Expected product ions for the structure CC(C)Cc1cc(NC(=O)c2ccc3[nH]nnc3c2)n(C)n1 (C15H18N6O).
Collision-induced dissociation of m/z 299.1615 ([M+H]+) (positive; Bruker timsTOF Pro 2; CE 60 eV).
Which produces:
# over 30%
90.0343 96.0561 118.0293
# 5 to 30%
63.0233 81.0446 98.0716 110.0720 111.0796 146.0365
# up to 5%
62.0153 83.0478 83.0604 154.1338
Ion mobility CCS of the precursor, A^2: 180.8
